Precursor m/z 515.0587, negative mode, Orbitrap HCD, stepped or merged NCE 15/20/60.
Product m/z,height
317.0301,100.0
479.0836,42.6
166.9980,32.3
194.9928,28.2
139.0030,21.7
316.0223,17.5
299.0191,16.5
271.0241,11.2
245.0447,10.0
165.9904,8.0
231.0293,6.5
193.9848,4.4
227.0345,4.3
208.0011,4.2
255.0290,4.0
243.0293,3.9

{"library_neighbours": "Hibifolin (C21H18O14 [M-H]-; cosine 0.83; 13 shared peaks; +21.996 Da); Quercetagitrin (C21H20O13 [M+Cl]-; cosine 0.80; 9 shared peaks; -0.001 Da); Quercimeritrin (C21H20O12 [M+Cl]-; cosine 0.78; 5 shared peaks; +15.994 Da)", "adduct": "[M+Cl]-", "neutral_mass": "480.0904", "candidate_formulas": "C11H17F5N10O2S2 (-0.9 ppm), C21H20O13 (-2.3 ppm), C17H15F3N10S2 (+3.8 ppm); 241 CHNOPSFCl formulas within 5 ppm", "formula": "C21H20O13", "fragments": "479.0836 C21H19O13-, 317.0301 C15H9O8-, 316.0223 C15H8O8-", "neutral_losses": "ClH (hydrogen chloride) to 479.0836", "class": "Flavonoids", "np_class": "Shikimates and Phenylpropanoids; Flavonoids; Flavonols", "smiles": "OC1C(CO)OC(Oc2c(O)cc(O)c3c(=O)c(O)c(-c4ccc(O)c(O)c4)oc23)C(O)C1O", "name": "Gossypin", "reported_from": "Phedimus kamtschaticus"}
